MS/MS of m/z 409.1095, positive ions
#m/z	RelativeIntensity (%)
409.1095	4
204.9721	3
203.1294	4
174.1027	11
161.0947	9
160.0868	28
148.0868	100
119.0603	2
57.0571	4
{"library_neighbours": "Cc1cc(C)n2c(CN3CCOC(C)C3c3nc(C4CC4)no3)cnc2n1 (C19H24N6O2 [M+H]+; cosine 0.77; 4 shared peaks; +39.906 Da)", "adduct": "[M+H]+", "formula": "C18H21ClN4O3S", "precursor_ion": "C18H22ClN4O3S+", "fragments": "203.1294 C11H15N4+, 174.1027 C10H12N3+, 161.0947 C9H11N3+, 160.0868 C9H10N3+, 148.0868 C8H10N3+", "groups": "methoxy; sulfonamide; benzene ring; aryl chloride", "smiles": "COc1ccc(S(=O)(=O)N(C)C2CN(c3ccc(C4CC4)nn3)C2)cc1Cl", "instrument": "Orbitrap ID-X", "collision_energy": "45% (normalized)"}
